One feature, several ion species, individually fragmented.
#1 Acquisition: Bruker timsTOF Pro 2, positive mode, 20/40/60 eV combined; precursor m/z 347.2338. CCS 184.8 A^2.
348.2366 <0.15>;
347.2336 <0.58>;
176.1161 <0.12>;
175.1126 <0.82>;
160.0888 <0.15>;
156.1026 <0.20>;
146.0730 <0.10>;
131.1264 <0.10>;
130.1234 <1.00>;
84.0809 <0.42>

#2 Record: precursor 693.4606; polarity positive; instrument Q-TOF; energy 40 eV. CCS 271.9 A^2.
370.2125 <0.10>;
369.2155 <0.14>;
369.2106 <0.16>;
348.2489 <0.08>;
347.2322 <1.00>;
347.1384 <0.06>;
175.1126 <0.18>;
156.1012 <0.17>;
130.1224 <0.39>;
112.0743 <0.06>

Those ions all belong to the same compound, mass 346.2265 from 347.2338 as [M+H]+, 346.2267 from 693.4606 as [2M+H]+.
formula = C20H30N2O3
fragments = from the [M+H]+ precursor, 175.1126 C12H15O+, 160.0888 C11H12O+, 156.1026 C8H14NO2+, 130.1234 C7H16NO+, 84.0809 C5H10N+
smiles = CCOCC1CCN(C(=O)NCC2CCCc3cc(OC)ccc32)C1
name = 3-(ethoxymethyl)-N-[(6-methoxy-1,2,3,4-tetrahydronaphthalen-1-yl)methyl]pyrrolidine-1-carboxamide
